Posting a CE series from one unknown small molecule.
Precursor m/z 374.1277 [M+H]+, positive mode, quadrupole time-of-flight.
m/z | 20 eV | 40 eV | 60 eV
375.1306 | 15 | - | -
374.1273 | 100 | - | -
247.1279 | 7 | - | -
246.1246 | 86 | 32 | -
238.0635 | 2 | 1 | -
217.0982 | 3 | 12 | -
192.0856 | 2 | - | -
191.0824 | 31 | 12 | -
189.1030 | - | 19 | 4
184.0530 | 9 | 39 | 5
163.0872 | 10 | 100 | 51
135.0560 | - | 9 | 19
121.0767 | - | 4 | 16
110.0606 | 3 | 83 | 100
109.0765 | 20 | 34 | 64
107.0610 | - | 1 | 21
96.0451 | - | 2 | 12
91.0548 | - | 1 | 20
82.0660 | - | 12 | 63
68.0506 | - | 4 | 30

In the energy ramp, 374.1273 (C19H21ClN3O3+) starts as the base peak and 110.0606 (C6H8NO+) ends as it.
Identify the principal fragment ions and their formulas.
246.1246 C13H16N3O2+; 191.0824 C10H11N2O2+; 189.1030 C11H13N2O+; 184.0530 C9H11ClNO+; 163.0872 C9H11N2O+; 135.0560 C7H7N2O+; 121.0767 C7H9N2+; 110.0606 C6H8NO+
Formula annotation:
C19H20ClN3O3
Molecular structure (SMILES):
C1C(=O)N(CCOc2ccccc2Cl)CC1C(=O)N(C)c1cccnc1
Name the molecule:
1-[2-(2-chlorophenoxy)ethyl]-N-methyl-5-oxo-N-(pyridin-3-yl)pyrrolidine-3-carboxamide
